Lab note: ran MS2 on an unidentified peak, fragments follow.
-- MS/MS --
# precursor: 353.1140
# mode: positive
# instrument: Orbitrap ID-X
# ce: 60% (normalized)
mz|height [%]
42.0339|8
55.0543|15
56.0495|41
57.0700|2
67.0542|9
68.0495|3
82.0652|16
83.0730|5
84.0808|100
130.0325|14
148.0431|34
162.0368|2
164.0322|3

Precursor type [M+H]+; M(neutral) = 353.1140 - 1.0073 = 352.1067 Da.
Mass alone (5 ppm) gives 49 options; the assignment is C14H19F3N2O3S, error -0.4 ppm, RDBE 5.
Can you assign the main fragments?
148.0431 C5H10NO2S+, loss of C9H10F3NO
130.0325 C5H8NOS+, loss of C9H12F3NO2
84.0808 C5H10N+, loss of C9H10F3NO3S
83.0730 C5H9N+, loss of C9H11F3NO3S
82.0652 C5H8N+, loss of C9H12F3NO3S
67.0542 C5H7+, loss of C9H13F3N2O3S
56.0495 C3H6N+, loss of C11H14F3NO3S
55.0543 C4H7+, loss of C10H13F3N2O3S
42.0339 C2H4N+, loss of C12H16F3NO3S
Structural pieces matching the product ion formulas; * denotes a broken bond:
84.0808 *CC1CCN(*)C1
83.0730 *CC1CCN(*)C1
82.0652 *CC1CCN(*)C1
What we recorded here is 2-{[1-(propane-2-sulfonyl)pyrrolidin-3-yl]methoxy}-6-(trifluoromethyl)pyridine, with formula C14H19F3N2O3S and SMILES n1c(OCC2CCN(S(=O)(=O)C(C)C)C2)cccc1C(F)(F)F.
